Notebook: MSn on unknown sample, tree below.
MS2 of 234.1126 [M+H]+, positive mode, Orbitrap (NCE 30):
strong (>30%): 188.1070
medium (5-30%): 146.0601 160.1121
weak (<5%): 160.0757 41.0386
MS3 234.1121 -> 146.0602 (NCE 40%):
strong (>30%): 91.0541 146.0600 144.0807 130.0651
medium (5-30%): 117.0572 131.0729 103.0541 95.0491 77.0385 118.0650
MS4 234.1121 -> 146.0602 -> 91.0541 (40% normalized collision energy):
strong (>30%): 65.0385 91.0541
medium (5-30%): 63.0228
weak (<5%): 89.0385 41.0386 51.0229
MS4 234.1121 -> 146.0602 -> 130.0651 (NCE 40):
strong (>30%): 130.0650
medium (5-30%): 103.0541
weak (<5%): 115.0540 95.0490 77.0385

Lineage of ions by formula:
C13H16NO3+ -(C4H8O2)-> C9H8NO+ -(C2HNO)-> C7H7+
C13H16NO3+ -(C4H8O2)-> C9H8NO+ -(O)-> C9H8N+
formula	C13H15NO3
smiles	Cc1ccc(N2CCC(C(=O)O)C2=O)cc1C
